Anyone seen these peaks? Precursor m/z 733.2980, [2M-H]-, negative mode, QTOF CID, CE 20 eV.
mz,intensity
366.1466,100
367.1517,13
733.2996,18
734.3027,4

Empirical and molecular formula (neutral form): C20H21N3O4. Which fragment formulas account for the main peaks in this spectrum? 366.1466 C20H20N3O4-. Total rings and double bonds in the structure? 12.
